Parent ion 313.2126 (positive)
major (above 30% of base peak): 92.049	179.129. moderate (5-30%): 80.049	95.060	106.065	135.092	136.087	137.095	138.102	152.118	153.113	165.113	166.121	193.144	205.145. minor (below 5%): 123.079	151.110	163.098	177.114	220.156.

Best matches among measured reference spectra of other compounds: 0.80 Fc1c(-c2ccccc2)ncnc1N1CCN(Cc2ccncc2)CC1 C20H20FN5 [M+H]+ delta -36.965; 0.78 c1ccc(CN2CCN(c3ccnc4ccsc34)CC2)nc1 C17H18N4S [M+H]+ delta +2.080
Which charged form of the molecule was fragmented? [M+H]+
Which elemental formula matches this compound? C17H24N6
Exercise: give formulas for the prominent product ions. 179.129 C9H15N4+, 136.087 C7H10N3+, 92.049 C6H6N+
Best-matching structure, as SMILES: Cc1cc(N2CCN(Cc3ccncc3)CC2)nc(N(C)C)n1
MS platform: Orbitrap ID-X
Energy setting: NCE 60%
